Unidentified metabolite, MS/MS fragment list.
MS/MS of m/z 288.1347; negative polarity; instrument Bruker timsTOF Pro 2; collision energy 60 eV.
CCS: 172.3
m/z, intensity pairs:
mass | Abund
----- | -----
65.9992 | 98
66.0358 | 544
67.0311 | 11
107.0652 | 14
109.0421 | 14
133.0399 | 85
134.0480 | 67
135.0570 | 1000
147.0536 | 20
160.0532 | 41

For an [M-H]- ion, the uncharged species has mass 288.1347 + 1.0073 = 289.1420 Da.
For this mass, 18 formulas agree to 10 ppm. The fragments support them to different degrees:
C9H20N7O2P +1.3 ppm, 99%
C15H19N3O3 -2.3 ppm, 98%
C8H19N9OS -4.7 ppm, 100%
Tie-break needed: C15H19N3O3 = C8H19N9OS on fragment coverage. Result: C15H19N3O3 (-2.3 ppm, RDBE 8).
Observed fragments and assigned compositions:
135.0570 C7H7N2O-, loss of C8H11NO2
134.0480 C7H6N2O-, loss of C8H12NO2
133.0399 C7H5N2O-, loss of C8H13NO2
66.0358 C4H4N-, loss of C11H14N2O3
65.9992 C3NO-, loss of C12H18N2O2
Proposed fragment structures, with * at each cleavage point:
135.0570 *c1cc(=O)[nH]c(C2CC2)n1
134.0480 *c1cc(=O)[nH]c(C2CC2)n1
133.0399 *c1cc(=O)[nH]c(C2CC2)n1
All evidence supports C15H19N3O3 with the connectivity O=C(c1cc(=O)[nH]c(C2CC2)n1)N1CCOCC1C1CC1.
